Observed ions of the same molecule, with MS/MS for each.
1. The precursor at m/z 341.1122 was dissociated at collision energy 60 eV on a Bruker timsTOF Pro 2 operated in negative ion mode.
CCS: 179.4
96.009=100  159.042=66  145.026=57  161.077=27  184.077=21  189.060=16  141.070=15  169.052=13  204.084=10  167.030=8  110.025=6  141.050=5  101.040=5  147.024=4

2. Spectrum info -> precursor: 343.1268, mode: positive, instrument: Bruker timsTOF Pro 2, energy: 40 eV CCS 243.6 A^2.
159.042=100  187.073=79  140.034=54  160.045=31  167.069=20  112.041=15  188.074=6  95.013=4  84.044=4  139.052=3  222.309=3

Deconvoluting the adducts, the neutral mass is 342.1195 from 341.1122 as [M-H]-; 342.1195 from 343.1268 as [M+H]+.
formula: C16H17F3N2O3
fragments: from the [M-H]- precursor, 189.060 C11H8FNO-; 145.026 C7H4F3-; 110.025 C5H4NO2-; 96.009 C4H2NO2-
smiles: CC(C)(NC(=O)CC1CC(=O)NC1=O)c1cccc(C(F)(F)F)c1
